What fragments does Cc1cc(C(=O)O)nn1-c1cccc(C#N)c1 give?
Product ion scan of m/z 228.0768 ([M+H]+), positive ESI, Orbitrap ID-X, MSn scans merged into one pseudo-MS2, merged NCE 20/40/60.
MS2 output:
high, > 30 % at m/z 114.034	155.060 [C10H7N2+]	167.048 [C10H5N3+]	228.076 [C12H10N3O2+].
mid, 5–30 % at m/z 51.023	63.023	75.023 [C6H3+]	87.010	88.018	113.026	128.049	130.040	140.037 [C9H4N2+]	141.045 [C9H5N2+]	158.047 [C9H6N2O+]	210.066 [C12H8N3O+].
